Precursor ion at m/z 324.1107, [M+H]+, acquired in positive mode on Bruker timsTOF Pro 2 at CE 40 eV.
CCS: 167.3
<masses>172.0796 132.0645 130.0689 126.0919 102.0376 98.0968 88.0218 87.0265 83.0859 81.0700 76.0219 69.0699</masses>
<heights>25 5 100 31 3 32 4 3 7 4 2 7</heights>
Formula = C11H16F3N5OS
Fragments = 130.0689 C6H12NS+, 126.0919 C7H12NO+, 98.0968 C6H12N+
Smiles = O=C(CSc1nnnn1CC(F)(F)F)N1CCCCC1C
